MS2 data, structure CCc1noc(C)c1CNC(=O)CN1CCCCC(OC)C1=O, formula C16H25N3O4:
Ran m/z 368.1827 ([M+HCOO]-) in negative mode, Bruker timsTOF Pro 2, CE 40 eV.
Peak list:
≤ 5 %: [119.036, 124.076, 166.076, 323.183]
5–30 %: [149.072, 181.099]
> 30 %: [99.019, 167.083, 199.109]
Collision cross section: 186.8
